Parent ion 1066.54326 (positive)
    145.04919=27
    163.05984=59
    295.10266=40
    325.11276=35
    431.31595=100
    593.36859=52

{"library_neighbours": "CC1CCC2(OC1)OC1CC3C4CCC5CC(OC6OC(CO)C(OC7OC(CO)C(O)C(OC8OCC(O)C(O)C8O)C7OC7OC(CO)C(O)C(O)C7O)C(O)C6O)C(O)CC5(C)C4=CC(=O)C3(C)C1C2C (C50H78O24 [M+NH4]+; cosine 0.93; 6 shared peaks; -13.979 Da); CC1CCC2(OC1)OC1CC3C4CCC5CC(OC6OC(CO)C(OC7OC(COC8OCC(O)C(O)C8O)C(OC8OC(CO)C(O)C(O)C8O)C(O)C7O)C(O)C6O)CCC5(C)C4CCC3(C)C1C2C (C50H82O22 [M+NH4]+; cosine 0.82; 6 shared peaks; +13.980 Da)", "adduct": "[M+NH4]+", "formula": "C50H80O23", "class": "Lipids and lipid-like molecules > Steroids and steroid derivatives", "np_class": "Terpenoids; Steroids", "groups": "ketone; alcohol; glycoside; steroid-type tetracycle", "name": "Terrestrosin D", "smiles": "CC1CCC2(OC1)OC1CC3C4CCC5CC(OC6OC(CO)C(OC7OC(CO)C(O)C(OC8OCC(O)C(O)C8O)C7OC7OC(CO)C(O)C(O)C7O)C(O)C6O)CCC5(C)C4CC(=O)C3(C)C1C2C", "instrument": "Orbitrap ID-X", "collision_energy": "NCE 20%"}
